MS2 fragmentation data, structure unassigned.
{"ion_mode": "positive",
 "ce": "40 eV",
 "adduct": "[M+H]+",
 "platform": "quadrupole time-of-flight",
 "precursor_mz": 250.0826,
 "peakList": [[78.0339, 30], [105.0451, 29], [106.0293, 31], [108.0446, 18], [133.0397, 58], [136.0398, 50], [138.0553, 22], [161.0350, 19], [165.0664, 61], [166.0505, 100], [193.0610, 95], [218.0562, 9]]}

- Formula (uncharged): C11H11N3O4
- Molecular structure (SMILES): COC(=O)c1cnc2c(c1)c(=O)n(C)c(=O)n2C
